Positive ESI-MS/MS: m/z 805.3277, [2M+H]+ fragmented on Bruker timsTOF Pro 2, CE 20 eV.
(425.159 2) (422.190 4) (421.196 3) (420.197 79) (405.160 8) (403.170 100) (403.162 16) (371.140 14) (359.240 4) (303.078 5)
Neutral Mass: 402.1613
Formula: C21H26N2O4S
